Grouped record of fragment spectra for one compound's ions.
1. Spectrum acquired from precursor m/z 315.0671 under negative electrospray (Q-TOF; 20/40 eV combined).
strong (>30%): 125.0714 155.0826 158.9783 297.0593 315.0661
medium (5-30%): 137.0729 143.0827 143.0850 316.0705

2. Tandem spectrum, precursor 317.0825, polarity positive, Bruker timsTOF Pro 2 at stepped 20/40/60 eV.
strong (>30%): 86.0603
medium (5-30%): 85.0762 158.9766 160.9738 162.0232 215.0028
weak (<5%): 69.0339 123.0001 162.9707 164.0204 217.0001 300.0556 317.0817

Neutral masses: 316.0744 from 315.0671 as [M-H]-; 316.0752 from 317.0825 as [M+H]+.
{"formula": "C14H18Cl2N2O2", "fragments": "from the [M+H]+ precursor, 215.0028 C10H9Cl2O+, 162.0232 C10H7Cl+, 158.9766 C7H5Cl2+, 86.0603 C4H8NO+, 85.0762 C4H9N2+", "smiles": "NC(=O)CCCNC(=O)CCCc1ccc(Cl)c(Cl)c1"}
